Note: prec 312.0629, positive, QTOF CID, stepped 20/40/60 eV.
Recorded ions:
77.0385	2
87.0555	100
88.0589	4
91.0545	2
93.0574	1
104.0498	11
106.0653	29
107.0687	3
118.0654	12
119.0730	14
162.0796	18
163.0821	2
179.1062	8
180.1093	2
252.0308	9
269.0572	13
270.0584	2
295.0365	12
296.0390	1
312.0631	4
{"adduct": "[M+H]+", "neutral_mass": "311.0551", "precursor_ion": "C10H13F3N3O3S+", "fragments": "295.0365 C10H10F3N2O3S+, 269.0572 C9H12F3N2O2S+, 252.0308 C9H9F3NO2S+, 119.0730 C8H9N+, 118.0654 C8H8N+, 106.0653 C7H8N+, 104.0498 C7H6N+, 87.0555 C3H7N2O+", "neutral_losses": "H3N (ammonia) to 295.0365; CHNO (isocyanic acid) to 269.0572", "diagnostic_ions": "77.0385 = phenyl", "formula": "C10H12F3N3O3S", "rdbe": "5", "groups": "sulfone; aniline nitrogen; urea; benzene ring; trifluoromethyl", "smiles": "NC(=O)NCCNc1ccccc1S(=O)(=O)C(F)(F)F", "name": "{2-[(2-trifluoromethanesulfonylphenyl)amino]ethyl}urea"}
